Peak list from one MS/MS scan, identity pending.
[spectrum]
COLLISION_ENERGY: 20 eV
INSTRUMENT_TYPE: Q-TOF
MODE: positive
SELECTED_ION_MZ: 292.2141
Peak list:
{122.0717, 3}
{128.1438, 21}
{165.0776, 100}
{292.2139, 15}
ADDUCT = [M+H]+
FORMULA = C15H25N5O
GROUPS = urea
SMILES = CC1CC1CN(C(=O)NCc1nnc2n1CCC2)C(C)C
